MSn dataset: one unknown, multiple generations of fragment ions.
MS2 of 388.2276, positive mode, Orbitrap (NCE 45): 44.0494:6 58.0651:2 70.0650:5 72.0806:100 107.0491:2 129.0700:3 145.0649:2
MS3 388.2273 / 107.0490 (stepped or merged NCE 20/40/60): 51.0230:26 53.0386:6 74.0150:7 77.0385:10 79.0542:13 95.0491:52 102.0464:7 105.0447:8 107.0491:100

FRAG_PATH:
C26H30NO2+, minus C19H23NO gives C7H7O+
Q: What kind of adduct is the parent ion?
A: [M+H]+
Q: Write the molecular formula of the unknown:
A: C26H29NO2
Q: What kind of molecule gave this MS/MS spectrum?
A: Phenylpropanoids and polyketides / Stilbenes
Q: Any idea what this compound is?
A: 4-Hydroxytamoxifen
Q: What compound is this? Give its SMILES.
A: CCC(=C(c1ccc(O)cc1)c1ccc(OCCN(C)C)cc1)c1ccccc1
Q: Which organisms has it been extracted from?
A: Penicillium aurantiacobrunneum
